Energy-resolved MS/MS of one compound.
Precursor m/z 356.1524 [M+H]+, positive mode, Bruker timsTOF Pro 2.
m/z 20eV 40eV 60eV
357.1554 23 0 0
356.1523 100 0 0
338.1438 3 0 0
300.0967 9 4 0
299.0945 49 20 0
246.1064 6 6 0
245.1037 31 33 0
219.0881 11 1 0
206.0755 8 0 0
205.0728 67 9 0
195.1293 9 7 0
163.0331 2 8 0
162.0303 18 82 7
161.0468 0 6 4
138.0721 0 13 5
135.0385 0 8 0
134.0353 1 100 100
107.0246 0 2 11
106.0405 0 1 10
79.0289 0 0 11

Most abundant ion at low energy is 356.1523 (C18H19FN5O2+); at high energy it is 134.0353 (C6H4N3O+).
1. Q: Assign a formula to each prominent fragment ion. 299.0945 C15H12FN4O2+, 245.1037 C12H13N4O2+, 219.0881 C10H11N4O2+, 205.0728 C9H9N4O2+, 162.0303 C7H4N3O2+, 138.0721 C8H9FN+, 134.0353 C6H4N3O+, 106.0405 C5H4N3+
2. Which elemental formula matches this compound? C18H18FN5O2
3. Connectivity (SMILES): CC1CN(C(=O)c2ccc3[nH]c(=O)[nH]c3n2)CCN1c1ccccc1F
4. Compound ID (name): 5-[4-(2-fluorophenyl)-3-methylpiperazine-1-carbonyl]-1H,2H,3H-imidazo[4,5-b]pyridin-2-one
